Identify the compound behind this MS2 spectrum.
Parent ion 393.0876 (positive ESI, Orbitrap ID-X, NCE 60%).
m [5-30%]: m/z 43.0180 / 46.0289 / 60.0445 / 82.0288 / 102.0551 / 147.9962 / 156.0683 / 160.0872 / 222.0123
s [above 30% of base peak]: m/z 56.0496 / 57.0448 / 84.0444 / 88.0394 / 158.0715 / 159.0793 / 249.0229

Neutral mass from [M+H]+: 393.0876 - 1.0073 = 392.0803 Da.
Elemental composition C16H14ClFN6O3 (+0.8 ppm, RDBE 12), picked from 99 formulas within 5 ppm.
Subformula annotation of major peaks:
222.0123 C11H6ClFNO+, loss of C5H9N5O2
147.9962 C5H4ClFNO+, loss of C11H11N5O2
102.0551 C4H8NO2+, loss of C12H7ClFN5O
88.0394 C3H6NO2+, loss of C13H9ClFN5O
84.0444 C4H6NO+, loss of C12H9ClFN5O2
82.0288 C4H4NO+, loss of C12H11ClFN5O2
60.0445 C2H6NO+, loss of C14H9ClFN5O2
56.0496 C3H6N+, loss of C13H9ClFN5O3
43.0180 C2H3O+, loss of C14H12ClFN6O2
Which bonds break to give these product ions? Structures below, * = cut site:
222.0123 *c1ccc(Oc2ncc(Cl)cc2F)cc1
147.9962 *Oc1ncc(Cl)cc1F
102.0551 *CC(N)CC(=O)O
88.0394 *C(N)CC(=O)O
Likely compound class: Organoheterocyclic compounds > Azoles > Tetrazoles
The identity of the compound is NC(CC(=O)O)Cn1nnc(-c2ccc(Oc3ncc(Cl)cc3F)cc2)n1, formula C16H14ClFN6O3.
